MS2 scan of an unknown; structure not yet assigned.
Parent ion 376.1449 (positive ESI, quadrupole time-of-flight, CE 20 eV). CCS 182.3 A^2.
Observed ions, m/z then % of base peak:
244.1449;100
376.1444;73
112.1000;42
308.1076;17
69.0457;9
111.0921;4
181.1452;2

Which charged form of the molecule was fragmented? [M+H]+
Mass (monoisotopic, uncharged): 375.1365
Annotated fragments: 308.1076 C14H18N3O3S+; 112.1000 C6H12N2+; 111.0921 C6H11N2+; 69.0457 C3H5N2+
Which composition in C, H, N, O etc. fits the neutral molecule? C17H21N5O3S
Hydrogen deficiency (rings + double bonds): 10
Structure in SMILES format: CCN1CCN(S(=O)(=O)Cc2noc3ccccc23)CC1c1ncc[nH]1
